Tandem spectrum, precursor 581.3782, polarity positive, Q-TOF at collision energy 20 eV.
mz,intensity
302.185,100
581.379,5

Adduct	[2M+Na]+
Neutral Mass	279.1947
Formula	C15H25N3O2
Fragments	302.185 C15H25N3NaO2+
